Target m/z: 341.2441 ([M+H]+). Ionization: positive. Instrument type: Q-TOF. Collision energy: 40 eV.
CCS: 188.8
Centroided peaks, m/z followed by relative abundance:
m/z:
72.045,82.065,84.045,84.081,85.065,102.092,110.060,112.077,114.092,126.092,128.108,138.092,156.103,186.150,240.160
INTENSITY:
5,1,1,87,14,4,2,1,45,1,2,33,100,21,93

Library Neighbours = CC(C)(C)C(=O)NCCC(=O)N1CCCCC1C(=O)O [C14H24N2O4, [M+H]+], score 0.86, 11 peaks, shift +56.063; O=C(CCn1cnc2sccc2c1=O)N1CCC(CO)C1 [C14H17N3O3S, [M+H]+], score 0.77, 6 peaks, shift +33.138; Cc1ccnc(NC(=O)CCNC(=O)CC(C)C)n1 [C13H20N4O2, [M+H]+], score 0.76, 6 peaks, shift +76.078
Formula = C18H32N2O4
Fragments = 240.160 C13H22NO3+; 156.103 C8H14NO2+; 138.092 C8H12NO+; 114.092 C6H12NO+; 84.081 C5H10N+
Smiles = CC(C)(C)C(=O)NCCC(=O)N1CCC(OCC2CCCO2)CC1
